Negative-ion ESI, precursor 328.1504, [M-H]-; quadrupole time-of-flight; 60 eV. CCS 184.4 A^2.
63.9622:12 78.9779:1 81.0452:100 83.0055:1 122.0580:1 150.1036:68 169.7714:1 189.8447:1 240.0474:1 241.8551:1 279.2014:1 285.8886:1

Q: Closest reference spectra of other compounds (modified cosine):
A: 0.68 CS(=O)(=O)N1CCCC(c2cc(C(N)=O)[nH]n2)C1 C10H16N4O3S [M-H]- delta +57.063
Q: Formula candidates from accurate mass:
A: C9H24ClN7O4 (-0.5 ppm), C15H24FN3O2S (+1.1 ppm), C12H25F2N3O3S (-2.4 ppm); 39 CHNOPSFCl formulas within 10 ppm
Q: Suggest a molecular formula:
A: C15H24FN3O2S
Q: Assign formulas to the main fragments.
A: 150.1036 C8H12N3-; 81.0452 C4H5N2-; 63.9622 O2S-
Q: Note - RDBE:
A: 5
Q: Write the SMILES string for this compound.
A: O=S(=O)(CC1CCCC1CF)N1CCCC(c2ccn[nH]2)C1
